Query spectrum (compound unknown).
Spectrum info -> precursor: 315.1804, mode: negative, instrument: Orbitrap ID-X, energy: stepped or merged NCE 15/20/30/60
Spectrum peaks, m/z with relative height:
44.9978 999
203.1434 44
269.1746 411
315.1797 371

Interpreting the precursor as [M+HCOO]- gives M = 315.1804 - 44.9982, i.e. 270.1822 Da.
3 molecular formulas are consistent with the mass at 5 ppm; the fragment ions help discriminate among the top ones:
C16H27FS +1.7 ppm, 72%
C8H23FN6O3 +2.3 ppm, 72%
C15H26O4 -3.4 ppm, 97%
Since C15H26O4 explains more fragment intensity than any rival, it was chosen (-3.4 ppm, RDBE 3).
MS2 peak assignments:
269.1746 C15H25O4-, loss of formic acid from the adduct (CH2O2)
203.1434 C14H19O-, loss of C2H8O5
The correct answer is 12-Hydroxy-6-epi-albrassitriol, C15H26O4, SMILES CC1(C)CCCC2(C)C1C(O)C=C(CO)C2(O)CO.
Which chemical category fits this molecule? Organic oxygen compounds > Organooxygen compounds > Alcohols and polyols
